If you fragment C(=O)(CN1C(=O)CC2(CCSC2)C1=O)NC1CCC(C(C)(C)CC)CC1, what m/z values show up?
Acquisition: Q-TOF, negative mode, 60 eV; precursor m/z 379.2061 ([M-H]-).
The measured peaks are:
84.010 (999), 108.046 (256), 120.046 (207), 120.049 (116), 124.041 (758), 138.055 (672), 170.024 (120), 170.028 (203), 183.010 (223), 243.166 (133), 251.176 (89), 351.176 (168)
Collision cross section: 194.4
